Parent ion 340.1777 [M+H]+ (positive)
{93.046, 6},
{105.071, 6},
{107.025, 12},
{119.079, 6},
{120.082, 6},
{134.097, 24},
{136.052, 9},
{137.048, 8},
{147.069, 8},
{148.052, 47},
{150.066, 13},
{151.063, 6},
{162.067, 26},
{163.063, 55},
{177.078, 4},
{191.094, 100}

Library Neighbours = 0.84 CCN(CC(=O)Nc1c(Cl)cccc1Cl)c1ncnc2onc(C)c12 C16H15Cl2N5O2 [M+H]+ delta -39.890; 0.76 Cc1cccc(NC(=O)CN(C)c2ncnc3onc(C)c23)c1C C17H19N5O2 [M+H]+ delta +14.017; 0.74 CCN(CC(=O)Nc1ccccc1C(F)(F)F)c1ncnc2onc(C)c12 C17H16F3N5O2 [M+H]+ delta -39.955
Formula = C18H21N5O2
Precursor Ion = C18H22N5O2+
Fragments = 191.094 C9H11N4O+; 163.063 C7H7N4O+; 162.067 C8H8N3O+; 148.052 C7H6N3O+; 134.097 C9H12N+
Smiles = CCN(CC(=O)Nc1c(C)cccc1C)c1ncnc2onc(C)c12
Instrument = Bruker timsTOF Pro 2
Collision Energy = 40 eV
Ccs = 180.9
